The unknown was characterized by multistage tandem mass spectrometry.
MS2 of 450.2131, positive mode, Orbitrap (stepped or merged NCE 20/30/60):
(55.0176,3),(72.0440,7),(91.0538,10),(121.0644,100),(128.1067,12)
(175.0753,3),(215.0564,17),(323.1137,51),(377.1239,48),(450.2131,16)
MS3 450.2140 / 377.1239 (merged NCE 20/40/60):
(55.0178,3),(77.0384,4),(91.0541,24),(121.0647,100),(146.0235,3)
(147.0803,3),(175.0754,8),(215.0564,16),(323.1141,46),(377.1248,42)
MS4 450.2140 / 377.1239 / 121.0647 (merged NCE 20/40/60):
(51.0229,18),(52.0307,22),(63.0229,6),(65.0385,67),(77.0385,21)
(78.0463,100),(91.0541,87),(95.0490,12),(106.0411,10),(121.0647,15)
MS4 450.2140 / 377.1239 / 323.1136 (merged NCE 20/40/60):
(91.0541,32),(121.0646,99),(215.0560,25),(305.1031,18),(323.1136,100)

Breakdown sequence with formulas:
C24H28N5O4+, minus C4H11N gives C20H17N4O4+, minus C12H8N4O3 gives C8H9O+
C24H28N5O4+, minus C4H11N gives C20H17N4O4+, minus C3H2O gives C17H15N4O3+
Precursor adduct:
[M+H]+
So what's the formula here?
C24H27N5O4
Proposed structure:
CCC(C)NC(=O)CCn1c(=O)c2ccccc2n2c(=O)n(Cc3cccc(OC)c3)nc12
